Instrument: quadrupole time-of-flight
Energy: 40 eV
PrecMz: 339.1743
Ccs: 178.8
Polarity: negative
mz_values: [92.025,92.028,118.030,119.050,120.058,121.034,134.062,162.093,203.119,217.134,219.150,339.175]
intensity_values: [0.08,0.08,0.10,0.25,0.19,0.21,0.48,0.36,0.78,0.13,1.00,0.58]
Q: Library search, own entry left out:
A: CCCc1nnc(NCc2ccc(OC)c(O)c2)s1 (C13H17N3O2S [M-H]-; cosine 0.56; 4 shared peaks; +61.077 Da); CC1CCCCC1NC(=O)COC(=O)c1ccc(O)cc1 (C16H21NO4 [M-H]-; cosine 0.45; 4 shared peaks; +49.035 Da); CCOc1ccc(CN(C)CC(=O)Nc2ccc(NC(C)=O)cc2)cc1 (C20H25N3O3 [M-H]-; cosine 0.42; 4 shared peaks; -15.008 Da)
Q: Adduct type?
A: [M-H]-
Q: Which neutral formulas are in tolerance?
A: C12H29ClN6OS (+1.1 ppm), C17H28N2O3S (-1.4 ppm), C13H28N2O8 (-8.8 ppm), C18H26F2N2S (+9.1 ppm), C16H31Cl2FN2 (-9.6 ppm); 40 CHNOPSFCl formulas within 10 ppm
Q: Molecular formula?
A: C17H28N2O3S
Q: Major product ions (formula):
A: 219.150 C13H19N2O-, 203.119 C12H15N2O-, 162.093 C10H12NO-, 134.062 C8H8NO-, 119.050 C8H7O-
Q: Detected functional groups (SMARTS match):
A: phenol; secondary amine; sulfonamide; benzene ring; piperidine
Q: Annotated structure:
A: CC(C)CS(=O)(=O)N1CCC(NC(C)c2cccc(O)c2)CC1
